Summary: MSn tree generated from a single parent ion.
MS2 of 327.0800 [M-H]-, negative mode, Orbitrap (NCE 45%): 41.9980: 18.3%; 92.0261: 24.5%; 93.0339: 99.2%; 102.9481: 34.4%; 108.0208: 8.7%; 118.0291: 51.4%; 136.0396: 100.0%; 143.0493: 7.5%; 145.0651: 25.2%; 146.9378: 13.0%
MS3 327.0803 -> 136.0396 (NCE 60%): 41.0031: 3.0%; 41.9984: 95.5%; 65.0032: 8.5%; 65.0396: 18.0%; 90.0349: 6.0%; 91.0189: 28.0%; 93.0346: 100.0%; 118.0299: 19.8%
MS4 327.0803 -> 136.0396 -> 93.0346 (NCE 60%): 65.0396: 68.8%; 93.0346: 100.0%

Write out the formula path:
C17H15N2O3S- -(C10H9NOS)-> C7H6NO2- -(CHNO)-> C6H5O-
FORMULA: C17H16N2O3S
SMILES: C1SCC1Oc1cccc(C=NNC(=O)c2ccccc2O)c1
